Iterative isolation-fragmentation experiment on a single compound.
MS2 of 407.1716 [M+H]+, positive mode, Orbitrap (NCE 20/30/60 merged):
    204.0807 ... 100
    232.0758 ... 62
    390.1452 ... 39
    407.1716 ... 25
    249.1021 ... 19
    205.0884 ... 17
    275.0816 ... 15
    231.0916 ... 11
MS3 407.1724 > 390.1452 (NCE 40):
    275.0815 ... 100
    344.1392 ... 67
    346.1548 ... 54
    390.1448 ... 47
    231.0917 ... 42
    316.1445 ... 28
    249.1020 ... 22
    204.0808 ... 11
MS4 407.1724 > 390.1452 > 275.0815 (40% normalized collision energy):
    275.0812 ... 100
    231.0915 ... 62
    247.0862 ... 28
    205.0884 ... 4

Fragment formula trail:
C22H23N4O4+ -(H3N)-> C22H20N3O4+ -(C5H9NO2)-> C17H11N2O2+
FORMULA	C22H22N4O4
SMILES	NC(=O)NCCCC(NC(=O)c1cc(-c2ccccc2)nc2ccccc12)C(=O)O
NAME	EiM08-12208
